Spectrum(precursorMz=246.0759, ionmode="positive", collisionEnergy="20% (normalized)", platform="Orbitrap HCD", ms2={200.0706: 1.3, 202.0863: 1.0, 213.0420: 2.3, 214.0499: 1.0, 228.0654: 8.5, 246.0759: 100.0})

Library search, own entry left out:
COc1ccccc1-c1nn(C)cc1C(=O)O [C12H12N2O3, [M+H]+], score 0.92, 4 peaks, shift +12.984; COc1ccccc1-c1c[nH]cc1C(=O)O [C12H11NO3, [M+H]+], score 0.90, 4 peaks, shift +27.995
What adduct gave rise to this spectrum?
[M+H]+
Which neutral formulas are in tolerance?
C13H11NO4 (-0.8 ppm), C6H17ClN3O3P (-4.0 ppm), C7H17Cl2N3O2 (-4.7 ppm), C14H12FNS (+4.8 ppm); 10 CHNOPSFCl formulas within 5 ppm
Deduce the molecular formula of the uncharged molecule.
C13H11NO4
Determine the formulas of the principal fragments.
228.0654 C13H10NO3+
Which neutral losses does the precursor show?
H2O (water) to 228.0654
Predicted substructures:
carboxylic acid; methoxy; benzene ring; pyridine
Molecular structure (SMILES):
COc1ccccc1-n1cc(C(=O)O)ccc1=O
Any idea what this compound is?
1-(2-methoxyphenyl)-6-oxo-1,6-dihydropyridine-3-carboxylic acid
